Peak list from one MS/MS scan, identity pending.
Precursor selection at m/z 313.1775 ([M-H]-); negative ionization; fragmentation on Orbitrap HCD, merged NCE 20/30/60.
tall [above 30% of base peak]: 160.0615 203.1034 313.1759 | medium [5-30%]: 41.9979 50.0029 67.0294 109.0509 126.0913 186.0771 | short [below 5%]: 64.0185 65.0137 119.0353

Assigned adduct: [M-H]-. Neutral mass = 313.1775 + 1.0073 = 314.1848 Da.
11 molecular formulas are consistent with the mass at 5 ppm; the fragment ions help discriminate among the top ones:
C16H30N2S2 -0.8 ppm, 15%
C15H26N2O5 +1.9 ppm, 29%
C16H22N6O -2.3 ppm, 100%
C18H25F3O -3.1 ppm, 18%
Chosen: C16H22N6O. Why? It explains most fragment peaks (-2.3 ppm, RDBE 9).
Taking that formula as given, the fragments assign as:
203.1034 C9H11N6-, loss of C7H10O
186.0771 C9H8N5-, loss of C7H13NO
160.0615 C7H6N5-, loss of C9H15NO
126.0913 C7H12NO-, loss of C9H9N5
67.0294 C3H3N2-, loss of C13H18N4O
50.0029 C3N-, loss of C13H21N5O
41.9979 CNO-, loss of C15H21N5; cyanate
Structure: O=C(NCCNc1ccc(-n2cccn2)nn1)C1CCCCC1 (C16H22N6O).
